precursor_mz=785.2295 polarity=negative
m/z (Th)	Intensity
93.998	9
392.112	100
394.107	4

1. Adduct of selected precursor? [2M-H]-
2. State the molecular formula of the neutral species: C18H23N3O3S2
3. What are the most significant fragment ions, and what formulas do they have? 93.998 CH4NO2S-
4. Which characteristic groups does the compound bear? amide; sulfonamide; benzene ring; piperidine; thiazole
5. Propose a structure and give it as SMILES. Cc1nc(-c2cccc(C(=O)N3CCC(CNS(C)(=O)=O)CC3)c2)cs1
6. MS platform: Bruker timsTOF Pro 2
7. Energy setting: 20/40/60 eV combined
8. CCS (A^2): 269.2
